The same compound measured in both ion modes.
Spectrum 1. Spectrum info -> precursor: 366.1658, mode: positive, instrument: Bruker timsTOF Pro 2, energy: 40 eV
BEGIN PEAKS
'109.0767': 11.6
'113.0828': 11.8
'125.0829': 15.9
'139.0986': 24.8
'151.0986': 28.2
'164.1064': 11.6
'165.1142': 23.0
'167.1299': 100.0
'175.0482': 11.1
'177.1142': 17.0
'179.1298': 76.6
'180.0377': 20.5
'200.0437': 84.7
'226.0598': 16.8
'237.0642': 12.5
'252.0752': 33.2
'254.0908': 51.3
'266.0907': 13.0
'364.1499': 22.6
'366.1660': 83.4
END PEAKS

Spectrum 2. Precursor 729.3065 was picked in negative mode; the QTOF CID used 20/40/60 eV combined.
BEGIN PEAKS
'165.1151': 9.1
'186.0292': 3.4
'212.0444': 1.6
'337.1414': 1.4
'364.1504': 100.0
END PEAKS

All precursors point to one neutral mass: 365.1585 from 366.1658 as [M+H]+; 365.1569 from 729.3065 as [2M-H]-.
{"formula": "C16H18F3N7", "fragments": "from the [M+H]+ precursor, 254.0908 C12H11F3N3+, 252.0752 C12H9F3N3+, 200.0437 C8H5F3N3+, 179.1298 C9H15N4+, 167.1299 C8H15N4+", "smiles": "CN(C)c1n[nH]c(C2CCN(c3nc(C(F)(F)F)ccc3C#N)CC2)n1"}
